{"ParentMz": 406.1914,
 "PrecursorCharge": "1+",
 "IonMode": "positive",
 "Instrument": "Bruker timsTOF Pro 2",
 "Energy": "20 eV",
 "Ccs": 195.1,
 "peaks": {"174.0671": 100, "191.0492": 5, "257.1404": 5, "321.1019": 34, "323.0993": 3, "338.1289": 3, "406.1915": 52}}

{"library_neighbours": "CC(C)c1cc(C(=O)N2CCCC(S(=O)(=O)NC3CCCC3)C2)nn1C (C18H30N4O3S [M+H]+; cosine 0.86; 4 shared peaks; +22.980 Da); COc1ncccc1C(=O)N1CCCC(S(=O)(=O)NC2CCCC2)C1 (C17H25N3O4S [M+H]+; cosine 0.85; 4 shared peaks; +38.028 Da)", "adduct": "[M+H]+", "formula": "C19H27N5O3S", "fragments": "338.1289 C14H20N5O3S+; 321.1019 C14H17N4O3S+; 257.1404 C14H17N4O+; 174.0671 C9H8N3O+", "smiles": "Cn1ncc(C(=O)N2CCCC(S(=O)(=O)NC3CCCC3)C2)c1-n1cccc1"}
